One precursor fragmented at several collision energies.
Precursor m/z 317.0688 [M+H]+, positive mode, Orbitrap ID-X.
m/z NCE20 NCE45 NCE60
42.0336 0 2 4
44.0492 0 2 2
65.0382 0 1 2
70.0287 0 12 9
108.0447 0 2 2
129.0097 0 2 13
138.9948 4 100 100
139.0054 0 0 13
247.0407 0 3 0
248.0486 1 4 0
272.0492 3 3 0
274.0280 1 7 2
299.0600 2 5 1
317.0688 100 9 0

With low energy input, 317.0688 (C16H14ClN2O3+) is the prominent product ion; with high energy input, 138.9948 (C7H4ClO+) is.
fragments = 138.9948 C7H4ClO+; 70.0287 C3H4NO+
formula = C16H13ClN2O3
smiles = O=C(Nc1ccc2c(c1)C(=O)NCCO2)c1cccc(Cl)c1
